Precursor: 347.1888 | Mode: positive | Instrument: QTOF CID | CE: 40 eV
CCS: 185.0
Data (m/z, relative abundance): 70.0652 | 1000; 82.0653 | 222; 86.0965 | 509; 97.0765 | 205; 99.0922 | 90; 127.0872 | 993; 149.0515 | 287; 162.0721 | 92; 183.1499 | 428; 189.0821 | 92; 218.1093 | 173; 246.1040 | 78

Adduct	[M+H]+
Formula	C18H23FN4O2
Name	N-tert-butyl-1-{[3-(2-fluorophenyl)-1,2,4-oxadiazol-5-yl]methyl}pyrrolidine-2-carboxamide
Smiles	CC(C)(C)NC(=O)C1CCCN1Cc1nc(-c2ccccc2F)no1
